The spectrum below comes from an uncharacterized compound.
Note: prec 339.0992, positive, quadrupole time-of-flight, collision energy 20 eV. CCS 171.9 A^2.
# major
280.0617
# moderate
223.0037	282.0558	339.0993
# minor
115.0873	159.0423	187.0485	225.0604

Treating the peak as [M+H]+ leaves a neutral of 339.0992 - 1.0073 = 338.0919 Da.
Formula: C13H17F3N2O3S, +2.1 ppm, RDBE 5 (one of 98 candidates at 10 ppm).
Here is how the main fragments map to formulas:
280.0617 C11H13F3NO2S+, loss of C2H5NO
223.0037 C8H6F3O2S+, loss of C5H12N2O
The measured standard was 2-[N-ethyl-4-methyl-3-(trifluoromethyl)benzenesulfonamido]-N-methylacetamide (C13H17F3N2O3S), SMILES CCN(CC(=O)NC)S(=O)(=O)c1ccc(C)c(C(F)(F)F)c1.
